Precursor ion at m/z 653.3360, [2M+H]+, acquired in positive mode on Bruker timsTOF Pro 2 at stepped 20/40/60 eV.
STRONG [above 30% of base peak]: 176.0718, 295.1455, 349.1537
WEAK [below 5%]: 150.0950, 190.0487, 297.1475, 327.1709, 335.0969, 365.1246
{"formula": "C19H22N2O3", "fragments": "327.1709 C19H23N2O3+; 295.1455 C18H19N2O2+; 176.0718 C10H10NO2+", "smiles": "CCC(=O)Nc1cccc(C(=O)Nc2cccc(C(C)OC)c2)c1"}
